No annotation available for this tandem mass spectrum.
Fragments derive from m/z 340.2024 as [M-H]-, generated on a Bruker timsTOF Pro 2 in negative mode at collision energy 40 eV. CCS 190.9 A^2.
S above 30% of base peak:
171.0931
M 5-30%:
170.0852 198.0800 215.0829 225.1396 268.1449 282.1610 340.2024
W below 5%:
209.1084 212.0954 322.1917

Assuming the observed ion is [M-H]-, M is 340.2024 + 1.0073 = 341.2097 Da.
26 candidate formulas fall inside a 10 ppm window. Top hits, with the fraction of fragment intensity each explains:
C10H25F2N9O2 -0.7 ppm, 81%
C20H27N3O2 -1.9 ppm, 100%
C11H29FN7O2P -2.2 ppm, 89%
C13H24FN9O +2.6 ppm, 90%
C16H23N9 +6.0 ppm, 85%
Top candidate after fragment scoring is C20H27N3O2 at -1.9 ppm with RDBE 9.
Going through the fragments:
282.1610 C17H20N3O-, loss of C3H6O
268.1449 C16H18N3O-, loss of C4H8O
215.0829 C12H11N2O2-, loss of C8H15N
171.0931 C11H11N2-, loss of C9H15NO2
170.0852 C11H10N2-, loss of C9H16NO2
For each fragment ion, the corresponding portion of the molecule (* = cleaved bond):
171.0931 *c1nc(-c2cccc(C)c2)[nH]c1C
170.0852 *c1nc(-c2cccc(C)c2)[nH]c1C
Candidate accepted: Cc1cccc(-c2nc(C(=O)N3CC(C)(C)OC(C)(C)C3)c(C)[nH]2)c1, C20H27N3O2.
